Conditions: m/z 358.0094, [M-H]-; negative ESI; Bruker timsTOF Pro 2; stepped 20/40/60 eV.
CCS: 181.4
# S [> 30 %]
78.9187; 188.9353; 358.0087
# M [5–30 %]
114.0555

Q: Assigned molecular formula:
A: C14H15BrFNO4
Q: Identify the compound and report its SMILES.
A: CC(Oc1ccc(F)cc1Br)C(=O)N1CCC(C(=O)O)C1
